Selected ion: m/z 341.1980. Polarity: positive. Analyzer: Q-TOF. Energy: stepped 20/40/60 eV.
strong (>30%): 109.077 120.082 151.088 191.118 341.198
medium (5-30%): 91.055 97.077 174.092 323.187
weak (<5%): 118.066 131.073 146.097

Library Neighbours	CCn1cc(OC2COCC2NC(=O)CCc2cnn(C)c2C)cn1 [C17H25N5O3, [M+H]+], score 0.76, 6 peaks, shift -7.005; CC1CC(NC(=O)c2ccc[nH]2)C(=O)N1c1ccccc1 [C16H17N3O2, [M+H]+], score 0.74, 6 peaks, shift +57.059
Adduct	[M+H]+
Formula	C19H24N4O2
Precursor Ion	C19H25N4O2+
Fragments	151.088 C8H11N2O+; 120.082 C8H10N+; 109.077 C6H9N2+
Name	3-(1,5-dimethyl-1H-pyrazol-4-yl)-N-[1-(4-methylphenyl)-2-oxopyrrolidin-3-yl]propanamide
Smiles	Cc1ccc(N2CCC(NC(=O)CCc3cnn(C)c3C)C2=O)cc1
